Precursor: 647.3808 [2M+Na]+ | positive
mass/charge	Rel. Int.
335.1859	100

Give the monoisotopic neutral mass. 312.1950. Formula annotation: C18H24N4O. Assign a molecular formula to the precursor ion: C36H48N8NaO2+. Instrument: Bruker timsTOF Pro 2. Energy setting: 40 eV. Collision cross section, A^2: 254.4.
